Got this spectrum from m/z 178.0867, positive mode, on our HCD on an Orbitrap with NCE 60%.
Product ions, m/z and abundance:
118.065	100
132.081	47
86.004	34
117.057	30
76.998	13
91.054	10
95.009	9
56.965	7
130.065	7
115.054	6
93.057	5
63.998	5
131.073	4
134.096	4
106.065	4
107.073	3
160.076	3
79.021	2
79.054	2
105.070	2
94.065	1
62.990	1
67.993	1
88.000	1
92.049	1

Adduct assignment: [M+H]+. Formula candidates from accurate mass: C10H11NO2 (+2.5 ppm), C7H12FNO3 (-3.9 ppm). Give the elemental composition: C10H11NO2. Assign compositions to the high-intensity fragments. 132.081 C9H10N+, 118.065 C8H8N+, 117.057 C8H7N+. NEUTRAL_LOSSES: CH2O2 (formic acid (or H2O + CO)) to 132.081. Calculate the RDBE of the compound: 6. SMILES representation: O=C(O)C1CC1c1cnccc1C.
